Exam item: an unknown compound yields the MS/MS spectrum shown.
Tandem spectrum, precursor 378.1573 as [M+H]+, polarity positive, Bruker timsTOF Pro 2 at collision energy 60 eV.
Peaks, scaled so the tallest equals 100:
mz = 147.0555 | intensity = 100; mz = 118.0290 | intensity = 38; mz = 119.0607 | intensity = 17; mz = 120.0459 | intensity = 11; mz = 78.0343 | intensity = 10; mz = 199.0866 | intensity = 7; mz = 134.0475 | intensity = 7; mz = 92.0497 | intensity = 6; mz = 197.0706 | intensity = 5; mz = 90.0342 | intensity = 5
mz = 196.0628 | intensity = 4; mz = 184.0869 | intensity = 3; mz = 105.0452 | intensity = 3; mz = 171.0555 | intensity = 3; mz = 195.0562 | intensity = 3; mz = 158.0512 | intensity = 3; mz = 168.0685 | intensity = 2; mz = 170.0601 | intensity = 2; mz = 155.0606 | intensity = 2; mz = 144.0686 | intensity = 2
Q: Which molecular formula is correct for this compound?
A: C20H19N5O3
Q: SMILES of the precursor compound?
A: COC1(c2nc(-c3ccccn3)no2)CCN(c2nccc3occc23)CC1
